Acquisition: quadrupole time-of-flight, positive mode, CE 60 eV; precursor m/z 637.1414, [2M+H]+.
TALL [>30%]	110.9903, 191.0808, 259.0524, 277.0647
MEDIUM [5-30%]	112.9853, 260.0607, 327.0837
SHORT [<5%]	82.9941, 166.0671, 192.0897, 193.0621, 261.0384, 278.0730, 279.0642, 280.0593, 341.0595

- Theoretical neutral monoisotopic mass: 318.0674
- Elemental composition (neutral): C15H14N2O4S
- Proposed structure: CC(=O)Nc1cc2c(cc1NC(=O)c1cccs1)OCCO2
